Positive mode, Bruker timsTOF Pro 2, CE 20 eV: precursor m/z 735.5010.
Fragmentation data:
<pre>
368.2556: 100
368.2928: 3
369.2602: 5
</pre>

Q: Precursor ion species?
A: [2M+H]+
Q: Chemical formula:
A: C19H33N3O4
